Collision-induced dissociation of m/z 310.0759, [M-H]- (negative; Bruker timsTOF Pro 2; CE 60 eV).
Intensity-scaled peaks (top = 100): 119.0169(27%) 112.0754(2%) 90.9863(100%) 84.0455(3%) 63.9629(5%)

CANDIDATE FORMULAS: C14H17NO5S (+1.4 ppm), C10H17NO10 (-6.7 ppm), C12H20ClFNO3P (-6.9 ppm), C10H8F3N9 (-7.4 ppm); 54 CHNOPSFCl formulas within 10 ppm
FORMULA: C14H17NO5S
PRECURSOR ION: C14H16NO5S-
FRAGMENTS: 119.0169 C4H7O2S-; 90.9863 C2H3O2S-; 63.9629 O2S-
RDBE: 7
SMILES: CN(Cc1ccc(C(=O)O)cc1)C(=O)C1CCCS1(=O)=O
NAME: 4-{[1-(1,1-dioxo-1lambda6-thiolan-2-yl)-N-methylformamido]methyl}benzoic acid
